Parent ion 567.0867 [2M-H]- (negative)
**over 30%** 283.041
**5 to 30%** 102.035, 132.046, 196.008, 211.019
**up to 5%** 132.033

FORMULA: C11H12N2O5S
FRAGMENTS: 196.008 C8H6NO3S-; 132.046 C8H6NO-; 102.035 C7H4N-
GROUPS: carboxylic acid, methoxy, nitrile, sulfonamide, benzene ring
NAME: (2S)-2-(4-cyano-2-methoxybenzenesulfonamido)propanoic acid
SMILES: COc1cc(C#N)ccc1S(=O)(=O)NC(C)C(=O)O
INSTRUMENT: Bruker timsTOF Pro 2
COLLISION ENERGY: stepped 20/40/60 eV
CCS: 215.8
